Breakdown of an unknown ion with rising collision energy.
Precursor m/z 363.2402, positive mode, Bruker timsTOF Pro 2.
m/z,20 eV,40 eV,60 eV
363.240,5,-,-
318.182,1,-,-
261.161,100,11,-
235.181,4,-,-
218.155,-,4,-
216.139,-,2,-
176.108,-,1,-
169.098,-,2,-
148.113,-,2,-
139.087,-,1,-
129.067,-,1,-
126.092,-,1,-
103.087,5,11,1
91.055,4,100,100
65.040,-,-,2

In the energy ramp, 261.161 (C15H21N2O2+) starts as the base peak and 91.055 (C7H7+) ends as it.
Adduct	[M+H]+
Formula	C19H30N4O3
Smiles	CCNC(=O)CNC(=O)NC(CC)C1CN(Cc2ccccc2)CCO1
